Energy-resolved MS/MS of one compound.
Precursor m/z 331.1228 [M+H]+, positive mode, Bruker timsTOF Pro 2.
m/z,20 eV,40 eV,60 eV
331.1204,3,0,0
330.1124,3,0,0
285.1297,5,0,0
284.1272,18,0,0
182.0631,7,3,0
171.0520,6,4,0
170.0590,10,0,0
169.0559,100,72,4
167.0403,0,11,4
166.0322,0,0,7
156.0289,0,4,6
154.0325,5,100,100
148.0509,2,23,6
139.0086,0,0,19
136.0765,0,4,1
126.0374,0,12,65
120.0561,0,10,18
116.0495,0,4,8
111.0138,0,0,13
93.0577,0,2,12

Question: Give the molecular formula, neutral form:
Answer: C16H18N4O2S
Question: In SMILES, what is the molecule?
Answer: Cn1cc(-c2cc(CNc3ccc(SC)cc3OC)on2)cn1
